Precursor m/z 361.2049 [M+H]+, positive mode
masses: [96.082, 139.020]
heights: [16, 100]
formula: C19H25FN4O2
precursor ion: C19H26FN4O2+
name: 2-fluoro-4-hydroxy-N-methyl-N-{[(2R,3S)-1-methyl-2-(1-methyl-1H-pyrazol-5-yl)piperidin-3-yl]methyl}benzamide
smiles: CN(CC1CCCN(C)C1c1ccnn1C)C(=O)c1ccc(O)cc1F
instrument: Bruker timsTOF Pro 2
collision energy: 60 eV
ccs: 204.2
